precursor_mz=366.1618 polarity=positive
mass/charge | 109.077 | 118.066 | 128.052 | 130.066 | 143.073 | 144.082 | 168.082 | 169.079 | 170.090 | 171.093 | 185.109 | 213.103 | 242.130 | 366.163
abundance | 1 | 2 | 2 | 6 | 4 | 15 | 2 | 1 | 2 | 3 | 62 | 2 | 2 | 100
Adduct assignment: [M+H]+. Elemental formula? C21H20FN3O2. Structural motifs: amide; benzene ring; pyrazole; aryl fluoride. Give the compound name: 2-(3,5-dimethyl-1-phenyl-1H-pyrazol-4-yl)-1-(5-fluoro-3,4-dihydro-2H-1,4-benzoxazin-4-yl)ethan-1-one. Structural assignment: c1ccc(-n2nc(C)c(CC(=O)N3CCOc4cccc(F)c43)c2C)cc1. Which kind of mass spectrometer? Bruker timsTOF Pro 2. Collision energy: 20/40/60 eV combined. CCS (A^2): 188.8.
